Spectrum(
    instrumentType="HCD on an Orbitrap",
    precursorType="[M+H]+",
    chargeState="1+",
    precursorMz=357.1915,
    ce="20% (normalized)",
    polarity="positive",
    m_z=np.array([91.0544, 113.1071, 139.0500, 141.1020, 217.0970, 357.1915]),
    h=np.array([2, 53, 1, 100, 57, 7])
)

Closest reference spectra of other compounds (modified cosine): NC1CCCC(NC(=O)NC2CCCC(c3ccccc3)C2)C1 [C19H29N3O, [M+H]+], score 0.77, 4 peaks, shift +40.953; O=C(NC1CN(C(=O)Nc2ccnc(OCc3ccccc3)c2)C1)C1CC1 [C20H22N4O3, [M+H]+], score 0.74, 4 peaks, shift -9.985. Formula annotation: C19H24N4O3. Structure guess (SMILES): O=C(NC1CCN(Cc2ccccc2)C1=O)N1CCN(C2CC2)C(=O)C1.
